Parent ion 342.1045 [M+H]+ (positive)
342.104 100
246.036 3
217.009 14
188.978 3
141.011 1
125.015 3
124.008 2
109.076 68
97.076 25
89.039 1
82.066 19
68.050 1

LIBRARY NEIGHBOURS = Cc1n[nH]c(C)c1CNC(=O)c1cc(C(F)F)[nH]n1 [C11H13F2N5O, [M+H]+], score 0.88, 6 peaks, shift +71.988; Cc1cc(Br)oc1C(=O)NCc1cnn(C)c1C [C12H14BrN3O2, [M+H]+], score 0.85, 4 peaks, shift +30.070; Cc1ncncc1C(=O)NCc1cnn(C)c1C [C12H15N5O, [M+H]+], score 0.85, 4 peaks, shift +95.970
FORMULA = C15H20ClN3O2S
FRAGMENTS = 246.036 C10H13ClNO2S+; 217.009 C9H10ClO2S+; 188.978 C7H6ClO2S+; 109.076 C6H9N2+; 97.076 C5H9N2+
DIAGNOSTIC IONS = 125.015 = chlorobenzyl
SMILES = CCS(=O)(=O)c1cc(Cl)cc(CNCc2c(C)n[nH]c2C)c1
INSTRUMENT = Bruker timsTOF Pro 2
COLLISION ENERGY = stepped 20/40/60 eV
CCS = 169.8
